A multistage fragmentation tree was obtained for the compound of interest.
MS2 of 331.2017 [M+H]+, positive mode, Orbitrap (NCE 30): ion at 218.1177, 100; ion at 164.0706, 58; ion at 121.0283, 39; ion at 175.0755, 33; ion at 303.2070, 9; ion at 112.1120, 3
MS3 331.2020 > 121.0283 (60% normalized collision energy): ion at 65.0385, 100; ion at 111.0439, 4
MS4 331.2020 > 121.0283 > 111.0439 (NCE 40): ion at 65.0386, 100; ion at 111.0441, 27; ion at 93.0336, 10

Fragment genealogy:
C19H27N2O3+ -(C12H22N2O)-> C7H5O2+
MolecularFormula:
C19H26N2O3
Canonical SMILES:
CC(C)CC1C(=O)NCCN1C(=O)c1ccc(OCC2CC2)cc1
